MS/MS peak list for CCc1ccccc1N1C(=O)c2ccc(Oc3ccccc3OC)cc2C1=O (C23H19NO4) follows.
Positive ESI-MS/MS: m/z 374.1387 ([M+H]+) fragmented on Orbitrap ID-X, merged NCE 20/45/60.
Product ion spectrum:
strong (>30%): 374.138 227.070
medium (5-30%): 346.107 233.083 312.102
